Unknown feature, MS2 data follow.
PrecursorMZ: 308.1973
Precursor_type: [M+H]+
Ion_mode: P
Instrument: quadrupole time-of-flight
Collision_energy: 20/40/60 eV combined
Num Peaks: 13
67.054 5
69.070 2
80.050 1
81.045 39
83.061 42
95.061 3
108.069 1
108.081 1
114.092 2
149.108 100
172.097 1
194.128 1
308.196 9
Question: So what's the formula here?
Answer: C16H25N3O3
Question: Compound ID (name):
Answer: 1-[(1-cyclopentyl-1H-pyrazol-5-yl)methyl]-2-(methoxymethyl)pyrrolidine-2-carboxylic acid
Question: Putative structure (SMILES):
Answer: COCC1(C(=O)O)CCCN1Cc1ccnn1C1CCCC1
